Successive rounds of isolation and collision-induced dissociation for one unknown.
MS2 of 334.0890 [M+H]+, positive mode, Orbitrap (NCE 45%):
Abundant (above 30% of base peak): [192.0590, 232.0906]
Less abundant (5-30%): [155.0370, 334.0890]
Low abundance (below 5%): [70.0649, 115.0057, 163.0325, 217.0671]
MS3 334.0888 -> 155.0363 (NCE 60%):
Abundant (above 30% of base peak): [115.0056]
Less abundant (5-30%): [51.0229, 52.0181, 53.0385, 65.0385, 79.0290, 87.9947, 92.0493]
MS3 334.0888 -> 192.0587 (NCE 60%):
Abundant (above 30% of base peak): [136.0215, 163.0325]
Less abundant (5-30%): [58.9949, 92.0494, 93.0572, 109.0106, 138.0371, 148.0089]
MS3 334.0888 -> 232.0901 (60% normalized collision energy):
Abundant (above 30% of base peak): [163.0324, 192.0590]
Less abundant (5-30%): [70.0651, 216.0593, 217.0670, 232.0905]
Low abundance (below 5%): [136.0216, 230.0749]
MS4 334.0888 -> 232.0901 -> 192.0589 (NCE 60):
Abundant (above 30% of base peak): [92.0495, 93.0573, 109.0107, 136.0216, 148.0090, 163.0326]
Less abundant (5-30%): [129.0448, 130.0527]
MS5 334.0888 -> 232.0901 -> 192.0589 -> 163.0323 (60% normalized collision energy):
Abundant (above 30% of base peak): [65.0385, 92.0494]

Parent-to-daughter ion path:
C15H17ClN5S+ -(C8H9N3S)-> C7H8ClN2+
C15H17ClN5S+ -(C6H7ClN2)-> C9H10N3S+
C15H17ClN5S+ -(C3H3ClN2)-> C12H14N3S+ -(C3H4)-> C9H10N3S+ -(CH3N)-> C8H7N2S+
Q: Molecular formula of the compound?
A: C15H16ClN5S
Q: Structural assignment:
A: n1cc(Cl)cn1CC1CN(c2ncnc3sc(C)c(C)c23)C1
Q: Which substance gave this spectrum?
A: 4-chloro-1-[(1-{5,6-dimethylthieno[2,3-d]pyrimidin-4-yl}azetidin-3-yl)methyl]-1H-pyrazole
